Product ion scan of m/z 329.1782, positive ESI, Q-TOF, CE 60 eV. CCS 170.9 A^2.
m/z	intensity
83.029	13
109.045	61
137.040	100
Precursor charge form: [M+H]+. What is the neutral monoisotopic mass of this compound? 328.1699. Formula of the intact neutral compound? C18H21FN4O. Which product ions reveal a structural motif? 109.045 = fluorobenzyl. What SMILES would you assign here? Cc1cccc(C(=O)N2CCC(n3ncc4c3CNC4)CC2)c1F.
